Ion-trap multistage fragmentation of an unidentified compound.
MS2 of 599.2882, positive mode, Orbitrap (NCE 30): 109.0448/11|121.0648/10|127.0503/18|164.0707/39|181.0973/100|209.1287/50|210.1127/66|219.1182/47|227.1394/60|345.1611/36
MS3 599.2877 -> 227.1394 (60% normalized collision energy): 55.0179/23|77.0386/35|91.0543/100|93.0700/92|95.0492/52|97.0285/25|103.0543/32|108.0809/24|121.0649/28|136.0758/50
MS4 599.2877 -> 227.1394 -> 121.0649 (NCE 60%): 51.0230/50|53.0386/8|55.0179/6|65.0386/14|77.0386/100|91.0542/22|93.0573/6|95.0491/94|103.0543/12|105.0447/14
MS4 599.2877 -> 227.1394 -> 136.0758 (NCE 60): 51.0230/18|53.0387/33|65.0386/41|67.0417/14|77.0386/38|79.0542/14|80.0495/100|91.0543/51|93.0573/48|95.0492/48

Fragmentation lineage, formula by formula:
C31H40FN4O7+ -(C20H21FN2O4)-> C11H19N2O3+ -(C3H10N2O2)-> C8H9O+
C31H40FN4O7+ -(C20H21FN2O4)-> C11H19N2O3+ -(C3H9NO2)-> C8H10NO+
- Precursor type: [M+H]+
- Chemical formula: C31H39FN4O7
- To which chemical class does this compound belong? Organic acids and derivatives > Carboxylic acids and derivatives > Carboxylic acid derivatives
- Name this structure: Rupintrivir
- What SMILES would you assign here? C(=O)(NC(C(=O)CC(Cc1ccc(F)cc1)C(=O)NC(C=CC(=O)OCC)CC1CCNC1=O)C(C)C)c1cc(C)on1
